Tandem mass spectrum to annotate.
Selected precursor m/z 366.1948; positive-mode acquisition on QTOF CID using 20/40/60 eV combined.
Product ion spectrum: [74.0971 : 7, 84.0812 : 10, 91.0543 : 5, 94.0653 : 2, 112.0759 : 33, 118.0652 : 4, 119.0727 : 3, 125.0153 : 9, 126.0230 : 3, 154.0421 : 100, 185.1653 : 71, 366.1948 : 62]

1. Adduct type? [M+H]+
2. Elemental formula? C19H28ClN3O2
3. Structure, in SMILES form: Cc1cc(Cl)ccc1NCC(=O)N1CCC(C(=O)N(C)C(C)C)CC1
